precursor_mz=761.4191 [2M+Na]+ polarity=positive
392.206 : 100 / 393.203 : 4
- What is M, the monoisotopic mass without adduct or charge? 369.2165
- Top-ranked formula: C20H27N5O2
- Which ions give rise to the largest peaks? 392.206 C20H27N5NaO2+
- Hydrogen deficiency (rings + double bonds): 10
- Which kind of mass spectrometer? Bruker timsTOF Pro 2
- Energy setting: stepped 20/40/60 eV
- CCS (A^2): 285.0
